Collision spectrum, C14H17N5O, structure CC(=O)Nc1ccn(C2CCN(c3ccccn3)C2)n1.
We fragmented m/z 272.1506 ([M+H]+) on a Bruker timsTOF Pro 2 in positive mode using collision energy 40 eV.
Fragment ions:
78.034 25
95.060 3
105.045 6
106.065 2
107.060 3
108.055 4
118.066 6
119.061 23
120.081 2
130.066 8
131.062 11
132.069 34
145.076 15
147.092 100
CCS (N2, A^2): 156.3
